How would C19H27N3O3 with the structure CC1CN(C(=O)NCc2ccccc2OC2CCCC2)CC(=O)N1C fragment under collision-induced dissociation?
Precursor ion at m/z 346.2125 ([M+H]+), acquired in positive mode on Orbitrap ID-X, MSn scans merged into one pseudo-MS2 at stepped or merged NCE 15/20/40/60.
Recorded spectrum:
major: m/z 107.049 [C7H7O+], 175.112 [C12H15O+], 95.049 [C6H7O+], 127.087 [C6H11N2O+]
moderate: m/z 172.108 [C7H14N3O2+], 51.023 [C4H3+], 79.054 [C6H7+], 77.038 [C6H5+], 91.054 [C7H7+], 121.065 [C8H9O+], 69.070 [C5H9+], 105.045, 70.065 [C4H8N+], 65.038 [C5H5+]
minor: m/z 67.054 [C5H7+], 58.065 [C3H8N+]
